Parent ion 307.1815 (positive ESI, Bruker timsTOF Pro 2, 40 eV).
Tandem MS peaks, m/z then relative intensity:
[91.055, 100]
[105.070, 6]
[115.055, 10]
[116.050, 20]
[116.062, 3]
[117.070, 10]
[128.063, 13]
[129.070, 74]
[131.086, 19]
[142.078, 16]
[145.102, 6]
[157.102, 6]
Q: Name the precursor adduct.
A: [M+H]+
Q: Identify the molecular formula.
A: C20H22N2O
Q: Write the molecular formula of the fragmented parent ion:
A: C20H23N2O+
Q: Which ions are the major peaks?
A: 142.078 C11H10+; 131.086 C10H11+; 129.070 C10H9+; 116.050 C8H6N+; 91.055 C7H7+
Q: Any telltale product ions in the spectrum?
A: 91.055 = benzyl/tropylium
Q: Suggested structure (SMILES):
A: N#Cc1ccc(CNCC2(c3ccccc3)CCOCC2)cc1
